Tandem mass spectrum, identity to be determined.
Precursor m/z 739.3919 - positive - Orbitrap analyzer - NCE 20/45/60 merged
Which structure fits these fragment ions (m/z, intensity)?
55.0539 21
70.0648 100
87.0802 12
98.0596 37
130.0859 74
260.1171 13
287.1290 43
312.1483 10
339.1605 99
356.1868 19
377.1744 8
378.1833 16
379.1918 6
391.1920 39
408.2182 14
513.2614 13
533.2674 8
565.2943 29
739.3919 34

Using [M+H]+, the arithmetic 739.3919 - 1.0073 gives 738.3846 Da for M.
5 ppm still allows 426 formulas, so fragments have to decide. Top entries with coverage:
C42H55N6O2PS +0.2 ppm, 95%
C43H61Cl2N2O2P -0.2 ppm, 90%
C45H52F2N2O5 +0.3 ppm, 100%
C40H50N8O6 -1.0 ppm, 100%
Parsimony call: C40H50N8O6 (-1.0 ppm, RDBE 20) beats C45H52F2N2O5, which covers the fragments equally but needs more heteroatom kinds.
Interpreting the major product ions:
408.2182 C26H26N5+, loss of C14H25N3O6
391.1920 C26H23N4+, loss of C14H28N4O6
356.1868 C22H22N5+, loss of C18H29N3O6
339.1605 C22H19N4+, loss of C18H32N4O6
287.1290 C18H15N4+, loss of C22H36N4O6
130.0859 C6H12NO2+, loss of C34H39N7O4
98.0596 C5H8NO+, loss of C35H43N7O5
70.0648 C4H8N+, loss of C36H43N7O6; pyrrolinium (proline/pyrrolidine immonium)
55.0539 C4H7+, loss of C36H44N8O6
The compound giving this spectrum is Daclatasvir, C40H50N8O6, SMILES COC(=O)NC(C(=O)N1CCCC1c1ncc(-c2ccc(-c3ccc(-c4cnc(C5CCCN5C(=O)C(NC(=O)OC)C(C)C)[nH]4)cc3)cc2)[nH]1)C(C)C.
